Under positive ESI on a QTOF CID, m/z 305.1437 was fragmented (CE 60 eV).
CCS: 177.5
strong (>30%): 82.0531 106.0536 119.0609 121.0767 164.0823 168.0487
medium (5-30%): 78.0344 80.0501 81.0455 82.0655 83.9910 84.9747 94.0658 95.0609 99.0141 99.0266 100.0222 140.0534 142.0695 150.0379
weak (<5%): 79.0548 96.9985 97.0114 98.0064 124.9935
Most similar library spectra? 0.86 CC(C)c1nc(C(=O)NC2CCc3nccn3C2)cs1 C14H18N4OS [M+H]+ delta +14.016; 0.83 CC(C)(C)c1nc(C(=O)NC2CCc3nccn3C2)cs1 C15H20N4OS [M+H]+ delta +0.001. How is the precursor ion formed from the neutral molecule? [M+H]+. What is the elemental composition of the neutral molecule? C15H20N4OS. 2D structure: CC(C)Cc1nc(C(=O)NC2CCc3nccn3C2)cs1.
